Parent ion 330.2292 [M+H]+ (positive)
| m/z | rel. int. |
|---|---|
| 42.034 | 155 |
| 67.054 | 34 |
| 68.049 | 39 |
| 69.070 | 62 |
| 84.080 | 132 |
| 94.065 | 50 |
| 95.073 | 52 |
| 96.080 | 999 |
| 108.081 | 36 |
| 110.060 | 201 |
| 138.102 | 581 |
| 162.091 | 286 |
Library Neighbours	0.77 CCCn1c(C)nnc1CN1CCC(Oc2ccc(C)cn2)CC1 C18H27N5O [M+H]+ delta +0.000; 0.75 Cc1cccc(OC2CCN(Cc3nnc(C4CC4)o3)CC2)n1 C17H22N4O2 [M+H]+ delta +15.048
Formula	C18H27N5O
Fragments	162.091 C10H12NO+; 138.102 C7H12N3+; 110.060 C6H8NO+; 96.080 C6H10N+; 42.034 C2H4N+
Diagnostic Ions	84.080 = tetrahydropyridinium (piperidine type)
Groups	tertiary amine; pyridine; piperidine
Smiles	Cc1cccnc1OC1CCN(Cc2nnc(C(C)C)n2C)CC1
Instrument	Orbitrap ID-X
Collision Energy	NCE 60
